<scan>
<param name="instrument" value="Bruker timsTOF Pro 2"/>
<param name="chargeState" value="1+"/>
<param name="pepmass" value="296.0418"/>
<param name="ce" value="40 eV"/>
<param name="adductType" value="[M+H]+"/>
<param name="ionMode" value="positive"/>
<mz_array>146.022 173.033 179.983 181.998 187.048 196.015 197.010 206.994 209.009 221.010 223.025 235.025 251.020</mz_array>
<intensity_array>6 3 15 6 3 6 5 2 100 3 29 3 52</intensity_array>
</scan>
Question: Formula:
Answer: C10H9ClF3N3O2
Question: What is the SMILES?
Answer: NC(=O)C1(O)CN(c2ncc(C(F)(F)F)cc2Cl)C1
